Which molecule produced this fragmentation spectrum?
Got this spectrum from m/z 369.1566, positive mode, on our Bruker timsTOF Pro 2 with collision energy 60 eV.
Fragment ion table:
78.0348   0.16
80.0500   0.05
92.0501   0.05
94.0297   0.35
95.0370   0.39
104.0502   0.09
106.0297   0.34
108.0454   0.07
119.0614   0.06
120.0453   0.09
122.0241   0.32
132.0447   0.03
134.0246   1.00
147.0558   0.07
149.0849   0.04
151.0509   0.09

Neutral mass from [M+H]+: 369.1566 - 1.0073 = 368.1493 Da.
Formula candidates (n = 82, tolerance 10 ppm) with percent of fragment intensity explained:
C12H20N10O2S +0.5 ppm, 100%
C16H21FN4O5 -0.7 ppm, 100%
C17H25N2O5P -2.1 ppm, 100%
C19H20N4O4 +2.4 ppm, 100%
C18H25ClN2O4 -2.6 ppm, 100%
Tie-break: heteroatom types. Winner C19H20N4O4 (+2.4 ppm, RDBE 12); runner-up C12H20N10O2S needs more element kinds.
Annotated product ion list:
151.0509 C7H7N2O2+, loss of C12H14N2O2
147.0558 C8H7N2O+, loss of C11H14N2O3
134.0246 C7H4NO2+, loss of C12H17N3O2
122.0241 C6H4NO2+, loss of C13H17N3O2
120.0453 C7H6NO+, loss of C12H15N3O3
106.0297 C6H4NO+, loss of C13H17N3O3
104.0502 C7H6N+, loss of C12H15N3O4
94.0297 C5H4NO+, loss of C14H17N3O3
78.0348 C5H4N+, loss of C14H17N3O4
Verdict: NC(=O)c1ncoc1C1C2CC1N(C(=O)c1ccnc(OC3CCC3)c1)C2 (formula C19H20N4O4).
Isomers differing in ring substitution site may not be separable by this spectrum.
